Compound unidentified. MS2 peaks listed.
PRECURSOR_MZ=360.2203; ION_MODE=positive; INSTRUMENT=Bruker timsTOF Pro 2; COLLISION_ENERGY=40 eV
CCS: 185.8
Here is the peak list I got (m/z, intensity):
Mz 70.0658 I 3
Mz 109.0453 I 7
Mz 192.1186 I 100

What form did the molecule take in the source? [M+H]+
What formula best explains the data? C19H26FN5O
Canonical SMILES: Fc1cccc(CC2CCCN2Cc2nnnn2CC2CCOCC2)c1
